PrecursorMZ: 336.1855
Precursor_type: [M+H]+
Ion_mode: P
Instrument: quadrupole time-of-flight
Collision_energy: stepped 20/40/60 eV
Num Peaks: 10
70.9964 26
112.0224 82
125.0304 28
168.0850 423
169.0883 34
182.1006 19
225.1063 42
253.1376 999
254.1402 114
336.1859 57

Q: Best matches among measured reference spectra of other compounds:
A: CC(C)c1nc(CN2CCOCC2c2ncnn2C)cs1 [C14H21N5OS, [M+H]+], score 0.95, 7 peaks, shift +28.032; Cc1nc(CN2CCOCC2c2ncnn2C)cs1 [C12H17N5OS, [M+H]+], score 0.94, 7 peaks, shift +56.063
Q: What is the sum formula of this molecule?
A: C16H25N5OS
Q: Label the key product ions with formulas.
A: 253.1376 C13H21N2OS+; 225.1063 C11H17N2OS+; 168.0850 C9H14NS+; 112.0224 C5H6NS+
Q: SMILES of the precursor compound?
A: C1CN(Cc2csc(CCC(C)C)n2)C(c2ncnn2C)CO1
Q: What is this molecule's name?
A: 3-(1-methyl-1H-1,2,4-triazol-5-yl)-4-{[2-(3-methylbutyl)-1,3-thiazol-4-yl]methyl}morpholine
